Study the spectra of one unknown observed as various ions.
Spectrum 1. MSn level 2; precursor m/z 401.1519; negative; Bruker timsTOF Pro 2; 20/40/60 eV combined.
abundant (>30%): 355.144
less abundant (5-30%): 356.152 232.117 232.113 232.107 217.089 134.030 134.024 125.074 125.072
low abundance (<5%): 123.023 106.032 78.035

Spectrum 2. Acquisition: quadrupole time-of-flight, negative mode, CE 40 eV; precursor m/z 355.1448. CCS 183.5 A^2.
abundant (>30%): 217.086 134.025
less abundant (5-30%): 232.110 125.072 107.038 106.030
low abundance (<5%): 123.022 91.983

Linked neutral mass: 356.1537 from 401.1519 as [M+HCOO]-; 356.1521 from 355.1448 as [M-H]-
Give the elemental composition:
C15H24N4O4S
Which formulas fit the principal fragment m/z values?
from the [M-H]- precursor, 232.110 C12H14N3O2-; 134.025 C7H4NO2-; 125.072 C6H9N2O-; 106.030 C6H4NO-
Give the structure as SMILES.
COc1ccc(NC(=O)CN2CCN(S(=O)(=O)N(C)C)CC2)cc1
